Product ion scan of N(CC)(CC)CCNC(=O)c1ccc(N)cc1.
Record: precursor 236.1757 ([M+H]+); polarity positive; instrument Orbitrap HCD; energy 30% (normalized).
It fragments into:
120.0442; 21 C7H6NO+ | 163.0865; 100 C9H11N2O+
